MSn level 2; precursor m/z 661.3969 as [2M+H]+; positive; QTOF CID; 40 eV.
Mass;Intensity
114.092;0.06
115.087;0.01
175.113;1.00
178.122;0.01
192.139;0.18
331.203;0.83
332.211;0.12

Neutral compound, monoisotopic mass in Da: 330.1943
Assigned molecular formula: C19H26N2O3
In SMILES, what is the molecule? COc1ccc2c(c1)CCCC2CNC(=O)NC1CC2CCC1O2
Common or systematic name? 1-[(6-methoxy-1,2,3,4-tetrahydronaphthalen-1-yl)methyl]-3-{7-oxabicyclo[2.2.1]heptan-2-yl}urea
